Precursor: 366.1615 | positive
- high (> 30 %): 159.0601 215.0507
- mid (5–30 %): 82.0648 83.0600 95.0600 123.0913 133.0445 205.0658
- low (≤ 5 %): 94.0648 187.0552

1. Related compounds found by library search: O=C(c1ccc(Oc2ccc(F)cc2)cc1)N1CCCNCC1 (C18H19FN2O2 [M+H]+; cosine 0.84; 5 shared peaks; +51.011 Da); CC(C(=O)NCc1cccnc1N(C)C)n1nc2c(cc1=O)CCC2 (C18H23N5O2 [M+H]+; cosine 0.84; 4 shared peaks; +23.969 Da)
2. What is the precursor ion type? [M+H]+
3. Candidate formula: C21H20FN3O2
4. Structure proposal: Cc1nccn1CC1CN(C(=O)c2cccc(Oc3ccc(F)cc3)c2)C1
5. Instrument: Orbitrap ID-X
6. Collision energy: 60% (normalized)
